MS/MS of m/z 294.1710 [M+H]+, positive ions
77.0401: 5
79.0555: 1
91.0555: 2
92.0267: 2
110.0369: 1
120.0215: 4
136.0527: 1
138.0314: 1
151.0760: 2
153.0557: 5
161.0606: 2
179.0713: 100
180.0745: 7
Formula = C16H23NO4
Fragments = 179.0713 C10H11O3+; 153.0557 C8H9O3+; 77.0401 C6H5+
Groups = alcohol; methoxy; secondary amine; benzene ring
Smiles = COc1cc(CNC2CCCCC2O)cc2c1OCCO2
Name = 2-{[(8-methoxy-2,3-dihydro-1,4-benzodioxin-6-yl)methyl]amino}cyclohexan-1-ol
Instrument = Bruker timsTOF Pro 2
Collision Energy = stepped 20/40/60 eV
